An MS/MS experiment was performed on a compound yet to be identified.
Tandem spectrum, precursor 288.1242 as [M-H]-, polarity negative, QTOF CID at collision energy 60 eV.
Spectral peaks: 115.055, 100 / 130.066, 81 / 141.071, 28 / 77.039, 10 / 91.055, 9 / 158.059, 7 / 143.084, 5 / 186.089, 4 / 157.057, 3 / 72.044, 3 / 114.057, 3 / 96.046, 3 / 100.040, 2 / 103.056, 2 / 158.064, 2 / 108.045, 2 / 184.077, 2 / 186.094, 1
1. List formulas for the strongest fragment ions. 141.071 C11H9-, 130.066 C9H8N-, 115.055 C9H7-
2. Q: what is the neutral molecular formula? C16H19NO4
3. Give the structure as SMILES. c1ccc2c(c1)C1(CC2)CC1C(=O)NCC(C)(O)C(=O)O
